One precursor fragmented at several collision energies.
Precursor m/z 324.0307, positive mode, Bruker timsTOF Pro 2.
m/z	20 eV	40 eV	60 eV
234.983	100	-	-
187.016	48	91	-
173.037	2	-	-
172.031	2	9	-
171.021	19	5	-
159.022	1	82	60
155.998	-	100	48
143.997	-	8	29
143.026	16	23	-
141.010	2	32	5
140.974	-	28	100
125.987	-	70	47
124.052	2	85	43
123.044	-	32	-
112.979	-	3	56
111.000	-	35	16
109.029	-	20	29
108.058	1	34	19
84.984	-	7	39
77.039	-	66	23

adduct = [M+H]+
fragments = 234.983 C8H8ClO4S+, 171.021 C8H8ClO2+, 159.022 C7H8ClO2+, 143.026 C7H8ClO+, 141.010 C7H6ClO+, 123.044 C7H7O2+, 111.000 C6H4Cl+, 77.039 C6H5+
formula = C11H14ClNO6S
smiles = COc1cc(OC)c(S(=O)(=O)N(C)CC(=O)O)cc1Cl
